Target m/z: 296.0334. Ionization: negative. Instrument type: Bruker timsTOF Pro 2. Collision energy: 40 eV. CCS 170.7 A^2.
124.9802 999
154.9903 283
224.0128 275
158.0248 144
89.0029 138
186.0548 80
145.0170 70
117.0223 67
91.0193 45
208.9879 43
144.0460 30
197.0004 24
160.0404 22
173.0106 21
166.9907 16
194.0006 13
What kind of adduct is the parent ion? [M-H]-. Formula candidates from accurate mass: C13H12ClNO5 (+0.9 ppm), C13H8N5O2P (-3.0 ppm), C10H17FNO2PS2 (-5.2 ppm), C14H7N3O5 (+7.1 ppm), C6H14F3N3O3S2 (-7.4 ppm); 59 CHNOPSFCl formulas within 10 ppm. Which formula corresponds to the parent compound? C13H12ClNO5. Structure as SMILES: c1(C(=O)NC2(C(=O)O)CCC2)cc(Cl)c2c(c1)OCO2.
